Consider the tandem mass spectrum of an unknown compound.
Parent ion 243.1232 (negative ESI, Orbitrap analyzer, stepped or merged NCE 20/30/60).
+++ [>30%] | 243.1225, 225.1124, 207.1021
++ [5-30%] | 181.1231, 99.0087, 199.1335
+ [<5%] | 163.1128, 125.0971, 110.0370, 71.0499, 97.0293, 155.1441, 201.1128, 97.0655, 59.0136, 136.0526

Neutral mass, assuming [M-H]-: 243.1232 + 1.0073 = 244.1305 Da.
Got 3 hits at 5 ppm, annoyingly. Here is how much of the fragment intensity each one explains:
C12H20O5 -2.4 ppm, 82%
C8H16F4N4 -2.6 ppm, 0%
C13H21FOS +3.1 ppm, 46%
C12H20O5 accounts for m/z 181.1231 as C11H17O2-, something the runner-up C13H21FOS cannot do.
Note: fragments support C12H20O5 best. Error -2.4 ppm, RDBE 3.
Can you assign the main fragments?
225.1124 C12H17O4-, loss of water (H2O)
207.1021 C12H15O3-, loss of two waters (H4O2)
199.1335 C11H19O3-, loss of carbon dioxide (CO2)
181.1231 C11H17O2-, loss of CH2O3
163.1128 C11H15O-, loss of CH4O4
125.0971 C8H13O-, loss of C4H6O4
99.0087 C4H3O3-, loss of C8H16O2
What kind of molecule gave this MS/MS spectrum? Organic acids and derivatives > Keto acids and derivatives > Medium-chain keto acids and derivatives
Identified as 4-Oxododecanedioic acid (C12H20O5); SMILES: OC(=O)CCCCCCCC(=O)CCC(=O)O
